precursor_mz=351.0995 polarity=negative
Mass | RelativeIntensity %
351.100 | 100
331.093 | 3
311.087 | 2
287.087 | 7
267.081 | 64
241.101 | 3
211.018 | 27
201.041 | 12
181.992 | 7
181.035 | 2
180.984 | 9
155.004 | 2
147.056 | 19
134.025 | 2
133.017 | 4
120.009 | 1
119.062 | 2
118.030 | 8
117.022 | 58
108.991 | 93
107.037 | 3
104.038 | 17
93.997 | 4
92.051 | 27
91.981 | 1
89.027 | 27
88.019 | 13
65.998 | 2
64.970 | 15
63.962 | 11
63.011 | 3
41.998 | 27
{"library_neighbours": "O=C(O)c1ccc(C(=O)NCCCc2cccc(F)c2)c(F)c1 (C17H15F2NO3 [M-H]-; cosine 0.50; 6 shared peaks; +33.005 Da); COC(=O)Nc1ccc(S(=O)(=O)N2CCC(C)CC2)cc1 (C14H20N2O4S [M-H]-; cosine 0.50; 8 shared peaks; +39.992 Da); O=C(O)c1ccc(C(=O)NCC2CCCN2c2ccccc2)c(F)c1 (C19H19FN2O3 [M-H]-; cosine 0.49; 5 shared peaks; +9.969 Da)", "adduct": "[M-H]-", "candidate_formulas": "C20H20N2S2 (0.0 ppm), C14H19F3N2O3S (-0.2 ppm), C12H13F5N6O (-0.9 ppm), C10H21N6O4PS (-4.2 ppm); 50 CHNOPSFCl formulas within 5 ppm", "formula": "C14H19F3N2O3S", "fragments": "267.081 C12H15N2O3S-, 117.022 C7H3NO-, 108.991 C3F3O-", "smiles": "CCCCN(C)S(=O)(=O)c1ccc(NC(=O)CC(F)(F)F)cc1", "instrument": "Orbitrap ID-X, MSn scans merged into one pseudo-MS2", "collision_energy": "stepped or merged NCE 20/30/40/45/60"}
